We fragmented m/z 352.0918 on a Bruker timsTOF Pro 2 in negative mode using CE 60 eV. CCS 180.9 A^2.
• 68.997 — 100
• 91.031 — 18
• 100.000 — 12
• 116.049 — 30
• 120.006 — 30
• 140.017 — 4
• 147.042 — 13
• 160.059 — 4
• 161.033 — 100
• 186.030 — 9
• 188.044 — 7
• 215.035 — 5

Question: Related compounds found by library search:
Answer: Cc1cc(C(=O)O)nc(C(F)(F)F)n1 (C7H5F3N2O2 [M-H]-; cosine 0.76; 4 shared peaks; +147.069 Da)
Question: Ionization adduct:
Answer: [M-H]-
Question: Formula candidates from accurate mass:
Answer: C16H14F3N3O3 (+1.0 ppm), C11H15ClF3N7O (+3.4 ppm), C10H16F5N3O5 (-5.5 ppm); 98 CHNOPSFCl formulas within 10 ppm
Question: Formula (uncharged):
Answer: C16H14F3N3O3
Question: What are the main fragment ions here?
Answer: 188.044 C7H5F3N3-, 186.030 C7H3F3N3-, 161.033 C6H4F3N2-, 116.049 C8H6N-, 68.997 C3HO2-
Question: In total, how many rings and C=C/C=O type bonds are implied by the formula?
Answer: 10
Question: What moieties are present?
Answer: carboxylic acid, amide, benzene ring, pyrimidine, trifluoromethyl
Question: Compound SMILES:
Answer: c1(C(F)(F)F)nc(C)cc(C(=O)NC(Cc2ccccc2)C(=O)O)n1
